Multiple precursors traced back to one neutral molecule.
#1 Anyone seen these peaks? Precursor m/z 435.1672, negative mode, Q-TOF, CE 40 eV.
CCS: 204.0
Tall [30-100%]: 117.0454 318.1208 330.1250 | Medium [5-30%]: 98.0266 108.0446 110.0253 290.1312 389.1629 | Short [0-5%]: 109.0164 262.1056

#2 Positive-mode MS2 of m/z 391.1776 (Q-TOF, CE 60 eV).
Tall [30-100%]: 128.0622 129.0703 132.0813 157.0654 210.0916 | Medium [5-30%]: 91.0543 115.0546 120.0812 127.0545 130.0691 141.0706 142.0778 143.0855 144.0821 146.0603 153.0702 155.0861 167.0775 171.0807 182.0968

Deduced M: 390.1690 from 435.1672 as [M+HCOO]-; 390.1703 from 391.1776 as [M+H]+.
Question: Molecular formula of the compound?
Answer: C22H22N4O3
Question: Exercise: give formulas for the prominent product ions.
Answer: from the [M+HCOO]- precursor, 389.1629 C22H21N4O3-; 330.1250 C20H16N3O2-; 290.1312 C18H16N3O-; 117.0454 C7H5N2-; 110.0253 C5H4NO2-
Question: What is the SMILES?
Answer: O=C(CC1CCC(=O)NC1=O)NCc1cccc(Cn2cnc3ccccc32)c1
